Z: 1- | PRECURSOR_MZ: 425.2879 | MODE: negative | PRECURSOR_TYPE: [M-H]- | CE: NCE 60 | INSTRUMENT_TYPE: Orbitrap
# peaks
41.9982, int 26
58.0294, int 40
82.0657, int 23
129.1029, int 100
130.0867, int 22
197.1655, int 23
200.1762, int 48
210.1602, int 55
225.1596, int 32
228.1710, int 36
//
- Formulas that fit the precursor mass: C18H40F2N6OS (-0.1 ppm), C20H38N6O4 (-0.7 ppm), C17H39FN6O5 (-3.3 ppm), C20H41ClF2N4O (+3.5 ppm); 21 CHNOPSFCl formulas within 5 ppm
- Molecular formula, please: C20H38N6O4
- What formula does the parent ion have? C20H37N6O4-
- Interpreted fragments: 228.1710 C11H22N3O2-, 210.1602 C11H20N3O-, 200.1762 C10H22N3O-, 129.1029 C6H13N2O-, 58.0294 C2H4NO-
- NP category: Amino acids and Peptides / Small peptides / Tripeptides
- Which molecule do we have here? Leupeptin
- In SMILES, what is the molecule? CC(C)CC(NC(C)=O)C(=O)NC(CC(C)C)C(=O)NC(C=O)CCCN=C(N)N
- Usual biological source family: Streptomycetaceae
